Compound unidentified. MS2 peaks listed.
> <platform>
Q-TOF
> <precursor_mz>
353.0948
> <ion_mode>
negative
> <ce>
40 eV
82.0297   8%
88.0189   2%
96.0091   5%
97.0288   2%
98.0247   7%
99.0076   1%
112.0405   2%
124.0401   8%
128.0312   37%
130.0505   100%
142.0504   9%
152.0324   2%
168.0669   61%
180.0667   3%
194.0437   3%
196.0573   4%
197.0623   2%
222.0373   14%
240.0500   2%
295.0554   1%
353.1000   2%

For [M-H]- the neutral molecule weighs 353.0948 + 1.0073 = 354.1021.
The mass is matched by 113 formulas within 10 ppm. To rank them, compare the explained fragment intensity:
C12H15FN8O2S -0.5 ppm, 100%
C10H17F2N6O4P +1.1 ppm, 100%
C12H23N2O6PS +1.8 ppm, 100%
C16H16F2N2O5 -1.8 ppm, 100%
C11H19FN4O6S +3.2 ppm, 100%
Parsimony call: C16H16F2N2O5 (-1.8 ppm, RDBE 9) beats C12H15FN8O2S, which covers the fragments equally but needs more heteroatom kinds.
The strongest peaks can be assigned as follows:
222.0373 C11H6F2NO2-, loss of C5H9NO3
168.0669 C8H10NO3-, loss of C8H5F2NO2
142.0504 C6H8NO3-, loss of C10H7F2NO2
130.0505 C5H8NO3-, loss of C11H7F2NO2
128.0312 C6H4F2N-, loss of C10H11NO5
124.0401 C6H6NO2-, loss of C10H9F2NO3
82.0297 C4H4NO-, loss of C12H11F2NO4
Possible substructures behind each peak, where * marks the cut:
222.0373 *C(=O)C1CC(=O)N(c2cc(F)cc(F)c2)C1
142.0504 *C(=O)C1CN(C(*)=O)CCO1
130.0505 *N1CCOC(C(=O)O)C1
128.0312 *N(*)c1cc(F)cc(F)c1
With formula C16H16F2N2O5, the structure that explains the spectrum is O=C(O)C1CN(C(=O)C2CC(=O)N(c3cc(F)cc(F)c3)C2)CCO1.
